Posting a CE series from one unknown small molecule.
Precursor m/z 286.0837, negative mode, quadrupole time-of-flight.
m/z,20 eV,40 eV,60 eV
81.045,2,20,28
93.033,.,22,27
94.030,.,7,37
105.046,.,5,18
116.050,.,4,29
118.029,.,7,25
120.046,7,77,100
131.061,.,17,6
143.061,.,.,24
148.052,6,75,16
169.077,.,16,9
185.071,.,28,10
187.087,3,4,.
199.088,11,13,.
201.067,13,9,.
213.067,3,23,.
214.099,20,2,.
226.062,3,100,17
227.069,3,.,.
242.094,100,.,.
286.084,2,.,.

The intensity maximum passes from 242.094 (C13H12N3O2-) at low energy to 120.046 (C7H6NO-) at high energy.
{"adduct": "[M-H]-", "fragments": "242.094 C13H12N3O2-; 226.062 C12H8N3O2-; 214.099 C12H12N3O-; 213.067 C12H9N2O2-; 148.052 C7H6N3O-; 120.046 C7H6NO-; 105.046 C6H5N2-; 94.030 C5H4NO-", "formula": "C14H13N3O4", "smiles": "c12ccoc1CCN(C(=O)c1ccc(C)nn1)C2C(=O)O"}
